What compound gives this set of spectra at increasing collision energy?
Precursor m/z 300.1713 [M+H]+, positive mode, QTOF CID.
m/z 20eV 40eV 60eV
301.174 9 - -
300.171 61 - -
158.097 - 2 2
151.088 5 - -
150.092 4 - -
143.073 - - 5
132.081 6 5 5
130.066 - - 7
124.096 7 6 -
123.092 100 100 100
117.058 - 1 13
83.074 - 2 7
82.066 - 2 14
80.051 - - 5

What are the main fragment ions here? 123.092 C7H11N2+; 117.058 C8H7N+; 82.066 C5H8N+. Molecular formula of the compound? C17H21N3O2. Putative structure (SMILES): c1ccc2c(c1)C(CO)CN2C(=O)C(C)c1c(C)n[nH]c1C.
